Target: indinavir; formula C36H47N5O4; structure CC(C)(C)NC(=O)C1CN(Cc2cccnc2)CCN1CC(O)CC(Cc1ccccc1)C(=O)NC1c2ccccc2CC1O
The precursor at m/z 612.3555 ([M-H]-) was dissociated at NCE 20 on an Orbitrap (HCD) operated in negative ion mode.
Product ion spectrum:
275.1863 24
463.2698 67 C27H35N4O3-
594.3461 16 C36H44N5O3-
612.3542 100 C36H46N5O4-
